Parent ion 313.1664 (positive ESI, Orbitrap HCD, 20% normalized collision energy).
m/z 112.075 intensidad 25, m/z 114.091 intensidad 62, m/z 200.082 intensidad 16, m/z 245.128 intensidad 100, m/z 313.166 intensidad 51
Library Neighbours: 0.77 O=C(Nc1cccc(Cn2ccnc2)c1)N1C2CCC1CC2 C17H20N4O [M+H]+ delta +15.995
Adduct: [M+H]+
Formula: C17H20N4O2
Precursor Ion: C17H21N4O2+
Smiles: O=C(Nc1cccc(Cn2cccn2)c1)N1C2CCC1COC2
